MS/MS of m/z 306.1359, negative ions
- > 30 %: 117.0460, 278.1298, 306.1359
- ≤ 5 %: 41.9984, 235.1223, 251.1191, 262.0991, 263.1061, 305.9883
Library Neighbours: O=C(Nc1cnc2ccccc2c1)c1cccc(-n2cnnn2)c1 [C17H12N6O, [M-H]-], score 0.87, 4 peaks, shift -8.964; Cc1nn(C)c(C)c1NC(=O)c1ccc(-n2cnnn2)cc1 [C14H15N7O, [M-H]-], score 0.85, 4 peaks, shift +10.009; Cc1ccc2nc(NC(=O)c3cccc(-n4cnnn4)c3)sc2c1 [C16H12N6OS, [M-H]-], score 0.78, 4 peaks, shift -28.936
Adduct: [M-H]-
Neutral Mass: 307.1433
Candidate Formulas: C17H17N5O (-0.4 ppm), C14H26FNOS2 (-2.6 ppm), C14H18FN5O2 (-4.2 ppm); 12 CHNOPSFCl formulas within 5 ppm
Formula: C17H17N5O
Smiles: c1cc(NC(=O)c2cccc(-n3cnnn3)c2)ccc1C(C)C
Instrument: Orbitrap ID-X
Collision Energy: NCE 20%
